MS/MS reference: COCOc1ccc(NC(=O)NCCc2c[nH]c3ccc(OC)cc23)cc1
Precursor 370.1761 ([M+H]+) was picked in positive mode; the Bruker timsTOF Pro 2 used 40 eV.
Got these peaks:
174.092  100, 159.068  22, 154.087  11,
110.060  8, 143.073  7, 131.073  5,
162.092  2, 217.098  2
